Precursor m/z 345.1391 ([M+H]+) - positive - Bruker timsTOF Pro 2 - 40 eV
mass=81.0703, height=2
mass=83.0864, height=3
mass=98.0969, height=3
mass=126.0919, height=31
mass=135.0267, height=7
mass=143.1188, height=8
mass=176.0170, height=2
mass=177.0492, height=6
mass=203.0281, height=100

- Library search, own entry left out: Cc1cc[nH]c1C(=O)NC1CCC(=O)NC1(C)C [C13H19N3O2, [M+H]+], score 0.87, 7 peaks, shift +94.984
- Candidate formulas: C17H17F5N2 (+1.8 ppm), C17H20N4O2S (+3.3 ppm), C16H22ClFN2O3 (+4.4 ppm); 69 CHNOPSFCl formulas within 10 ppm
- Proposed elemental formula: C17H20N4O2S
- Determine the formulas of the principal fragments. 203.0281 C10H7N2OS+, 143.1188 C7H15N2O+, 126.0919 C7H12NO+
- Rings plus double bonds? 10
- SMILES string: NC(=O)C1CCCCC1NC(=O)Nc1nc(-c2ccccc2)cs1
- Name: 2-{[(4-phenyl-1,3-thiazol-2-yl)carbamoyl]amino}cyclohexane-1-carboxamide
